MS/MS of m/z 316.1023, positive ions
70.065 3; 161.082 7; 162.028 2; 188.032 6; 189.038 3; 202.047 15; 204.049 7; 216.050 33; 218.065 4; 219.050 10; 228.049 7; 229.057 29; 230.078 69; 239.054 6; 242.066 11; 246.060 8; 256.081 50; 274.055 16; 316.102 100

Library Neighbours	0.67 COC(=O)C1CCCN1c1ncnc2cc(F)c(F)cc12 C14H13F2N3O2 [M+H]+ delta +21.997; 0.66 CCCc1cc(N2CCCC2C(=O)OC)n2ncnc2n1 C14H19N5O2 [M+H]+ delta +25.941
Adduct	[M+H]+
Neutral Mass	315.0943
Formula	C12H12F3N5O2
Fragments	274.055 C9H7F3N5O2+; 256.081 C10H9F3N5+; 246.060 C8H7F3N5O+; 242.066 C9H7F3N5+; 216.050 C7H5F3N5+
Smiles	N1(c2cc(C(F)(F)F)nc3ncnn23)CCCC1C(=O)OC
Instrument	Bruker timsTOF Pro 2
Collision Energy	40 eV
Ccs	163.6
